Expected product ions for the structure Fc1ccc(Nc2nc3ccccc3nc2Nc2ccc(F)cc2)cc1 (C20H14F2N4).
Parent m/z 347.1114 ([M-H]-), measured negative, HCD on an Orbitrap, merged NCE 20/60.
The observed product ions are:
MZ: [110.041,131.048,132.056,202.047,204.062,226.078,236.062,347.110]
intensity: [15,3,5,2,4,54,10,100]
ann: ["C6H5FN-",null,null,null,null,null,"C14H7FN3-","C20H13F2N4-"]
